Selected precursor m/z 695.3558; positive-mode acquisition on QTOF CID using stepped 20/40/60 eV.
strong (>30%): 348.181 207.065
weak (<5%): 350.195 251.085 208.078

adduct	[2M+H]+
formula	C19H25NO5
smiles	Cc1cc(C(=O)N2CCOC3CCCCC32)cc(C)c1OCC(=O)O
